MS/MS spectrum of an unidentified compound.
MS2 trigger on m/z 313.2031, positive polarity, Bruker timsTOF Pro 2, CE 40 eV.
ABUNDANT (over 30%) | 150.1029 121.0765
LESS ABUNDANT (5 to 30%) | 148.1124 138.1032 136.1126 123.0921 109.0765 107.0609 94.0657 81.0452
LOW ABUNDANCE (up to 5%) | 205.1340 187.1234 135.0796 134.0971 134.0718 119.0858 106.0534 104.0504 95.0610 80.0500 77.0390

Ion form [M+H]+; neutral M computed as 313.2031 - 1.0073 = 312.1958.
Taking C18H24N4O from the 19 candidates at 10 ppm (+2.6 ppm error, RDBE 9).
Annotated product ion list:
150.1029 C8H12N3+, loss of C10H13NO
148.1124 C10H14N+, loss of C8H11N3O
121.0765 C7H9N2+, loss of C11H16N2O
109.0765 C6H9N2+, loss of C12H16N2O
107.0609 C6H7N2+, loss of C12H18N2O
Likely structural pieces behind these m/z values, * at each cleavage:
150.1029 *CN1Cc2c[nH]nc2C(C)C1
121.0765 *Cc1c[nH]nc1C(C)C*
So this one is 2-{7-methyl-2H,4H,5H,6H,7H-pyrazolo[4,3-c]pyridin-5-yl}-N-(2,4,6-trimethylphenyl)acetamide, C18H24N4O, with SMILES Cc1cc(C)c(NC(=O)CN2Cc3c[nH]nc3C(C)C2)c(C)c1.
